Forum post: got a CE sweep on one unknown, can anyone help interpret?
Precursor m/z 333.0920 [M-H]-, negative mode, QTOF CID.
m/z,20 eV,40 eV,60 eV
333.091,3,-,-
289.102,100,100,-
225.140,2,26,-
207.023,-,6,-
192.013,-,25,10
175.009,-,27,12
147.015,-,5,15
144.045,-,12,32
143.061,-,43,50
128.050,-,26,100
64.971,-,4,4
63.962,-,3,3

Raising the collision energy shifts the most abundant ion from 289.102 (C15H17N2O2S-) to 128.050 (C9H6N-).
Fragments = 289.102 C15H17N2O2S-, 192.013 C9H6NO2S-, 175.009 C9H5NOS-, 147.015 C8H5NS-, 128.050 C9H6N-
Formula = C16H18N2O4S
Smiles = O=C(O)CC1CCCCN1S(=O)(=O)c1cccc2cnccc12
